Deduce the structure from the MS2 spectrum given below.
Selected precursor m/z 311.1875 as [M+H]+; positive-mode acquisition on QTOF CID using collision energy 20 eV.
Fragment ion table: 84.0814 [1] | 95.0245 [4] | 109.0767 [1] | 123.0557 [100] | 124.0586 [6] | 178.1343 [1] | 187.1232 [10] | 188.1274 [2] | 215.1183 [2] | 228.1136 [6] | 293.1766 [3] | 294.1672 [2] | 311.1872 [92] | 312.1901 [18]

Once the [M+H]+ adduct is accounted for, M = 311.1875 - 1.0073 = 310.1802 Da.
Candidates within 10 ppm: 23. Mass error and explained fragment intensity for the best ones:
C15H23FN4O2 -0.9 ppm, 75%
C10H24ClFN8 +1.9 ppm, 79%
C18H22N4O +2.8 ppm, 81%
Fragment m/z 293.1766 (C18H21N4+) is derivable from C18H22N4O only; C10H24ClFN8 lacks the atoms for it.
The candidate C18H22N4O wins on explained fragment intensity; error +2.8 ppm, RDBE 10.
Candidate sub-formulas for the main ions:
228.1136 C13H14N3O+, loss of C5H9N
187.1232 C12H15N2+, loss of C6H8N2O
123.0557 C6H7N2O+, loss of C12H16N2
95.0245 C4H3N2O+, loss of C14H20N2
Verdict: N1(C(=O)c2cnn(CC)c2)CC2CCCN2Cc2ccccc21 (formula C18H22N4O).
